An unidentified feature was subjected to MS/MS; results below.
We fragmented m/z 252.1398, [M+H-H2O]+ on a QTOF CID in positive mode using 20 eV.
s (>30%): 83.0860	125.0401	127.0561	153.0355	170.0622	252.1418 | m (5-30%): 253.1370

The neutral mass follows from [M+H-H2O]+ as 252.1398 + 17.0033 = 269.1431 Da.
16 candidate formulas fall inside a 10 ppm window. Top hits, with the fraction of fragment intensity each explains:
C7H20FN7OS -1.2 ppm, 97%
C14H20FNO3 +1.4 ppm, 97%
C17H19NO2 +5.6 ppm, 79%
Tied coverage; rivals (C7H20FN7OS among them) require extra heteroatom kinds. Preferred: C14H20FNO3, +1.4 ppm, RDBE 5.
Fragment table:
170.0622 C8H9FNO2+, loss of C6H10
153.0355 C8H6FO2+, loss of C6H13N
127.0561 C7H8FO+, loss of C7H11NO
125.0401 C7H6FO+, loss of C7H13NO
83.0860 C6H11+, loss of C8H8FNO2
Taken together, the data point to COc1cc(C(=O)NC(C)(C)C(C)(C)O)ccc1F (C14H20FNO3).
